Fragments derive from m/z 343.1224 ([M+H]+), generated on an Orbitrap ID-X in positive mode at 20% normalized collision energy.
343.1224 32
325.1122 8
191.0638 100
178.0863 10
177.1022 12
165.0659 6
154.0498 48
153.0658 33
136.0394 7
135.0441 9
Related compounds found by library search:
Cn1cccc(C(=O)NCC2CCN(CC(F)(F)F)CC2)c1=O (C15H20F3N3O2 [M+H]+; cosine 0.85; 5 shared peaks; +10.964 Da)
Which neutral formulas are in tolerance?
C11H17F3N4O5 (+0.1 ppm), C17H18N4O2S (+0.2 ppm), C18H24Cl2O2 (-0.6 ppm), C15H20FN2O4P (+1.9 ppm), C12H21F3N4S2 (-2.5 ppm); 36 CHNOPSFCl formulas within 5 ppm
So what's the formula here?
C17H18N4O2S
Resolved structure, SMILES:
Cn1cc(-c2ccc(CCNC(=O)c3cccn(C)c3=O)s2)cn1
